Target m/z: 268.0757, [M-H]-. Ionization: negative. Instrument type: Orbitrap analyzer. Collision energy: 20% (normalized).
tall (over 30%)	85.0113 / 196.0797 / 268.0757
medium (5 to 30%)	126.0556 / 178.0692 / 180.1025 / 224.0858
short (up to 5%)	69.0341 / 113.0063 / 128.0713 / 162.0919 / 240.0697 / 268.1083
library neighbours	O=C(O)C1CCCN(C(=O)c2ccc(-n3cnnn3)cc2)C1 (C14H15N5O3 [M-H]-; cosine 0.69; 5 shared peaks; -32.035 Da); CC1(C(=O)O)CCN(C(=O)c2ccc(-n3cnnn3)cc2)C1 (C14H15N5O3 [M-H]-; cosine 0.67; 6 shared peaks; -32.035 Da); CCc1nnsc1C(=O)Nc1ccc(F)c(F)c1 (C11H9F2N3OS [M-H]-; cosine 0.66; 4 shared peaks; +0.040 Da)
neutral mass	269.0834
candidate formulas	C9H17FNO5P (+0.5 ppm), C11H15N3O3S (-1.6 ppm), C13H16ClNO3 (+4.1 ppm), C11H18ClF2NS (+4.9 ppm); 14 CHNOPSFCl formulas within 5 ppm
formula	C11H15N3O3S
smiles	CCc1nnsc1C(=O)N1CCCC(C(=O)O)C1
